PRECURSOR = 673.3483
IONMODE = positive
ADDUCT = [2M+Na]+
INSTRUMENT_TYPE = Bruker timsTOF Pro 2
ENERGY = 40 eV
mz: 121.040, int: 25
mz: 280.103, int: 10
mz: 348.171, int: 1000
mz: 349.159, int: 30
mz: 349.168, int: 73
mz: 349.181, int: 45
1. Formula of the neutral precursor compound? C19H23N3O2
2. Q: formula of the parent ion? C38H46N6NaO4+
3. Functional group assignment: amide, pyridine
4. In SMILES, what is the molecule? O=C(c1noc2c1CCCCC2)N(c1ccccn1)C1CCCC1
